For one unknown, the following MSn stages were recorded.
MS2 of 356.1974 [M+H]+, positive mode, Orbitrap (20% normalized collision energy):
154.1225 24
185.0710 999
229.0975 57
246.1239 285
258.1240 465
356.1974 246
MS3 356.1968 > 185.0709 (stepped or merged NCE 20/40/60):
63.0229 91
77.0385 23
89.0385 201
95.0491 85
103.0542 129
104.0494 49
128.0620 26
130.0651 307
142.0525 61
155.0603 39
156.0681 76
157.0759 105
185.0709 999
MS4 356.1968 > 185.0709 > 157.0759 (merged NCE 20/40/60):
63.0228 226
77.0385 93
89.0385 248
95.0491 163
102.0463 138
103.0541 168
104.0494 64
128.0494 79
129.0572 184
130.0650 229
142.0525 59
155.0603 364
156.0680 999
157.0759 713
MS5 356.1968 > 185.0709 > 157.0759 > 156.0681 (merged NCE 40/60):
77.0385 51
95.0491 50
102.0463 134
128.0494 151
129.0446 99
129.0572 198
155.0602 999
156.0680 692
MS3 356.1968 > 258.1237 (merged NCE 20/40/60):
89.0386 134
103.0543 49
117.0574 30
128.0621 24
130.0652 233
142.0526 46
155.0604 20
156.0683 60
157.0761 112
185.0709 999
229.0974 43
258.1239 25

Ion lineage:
C20H26N3O3+ -(C9H17NO2)-> C11H9N2O+ -(CO)-> C10H9N2+ -(H)-> C10H8N2+
C20H26N3O3+ -(C6H10O)-> C14H16N3O2+
Formula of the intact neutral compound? C20H25N3O3
Annotated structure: Cc1cc(C(=O)N2CCOC3(CCOCC3)CC2)ccc1-n1cccn1
Identify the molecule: 10-[3-methyl-4-(1H-pyrazol-1-yl)benzoyl]-3,7-dioxa-10-azaspiro[5.6]dodecane
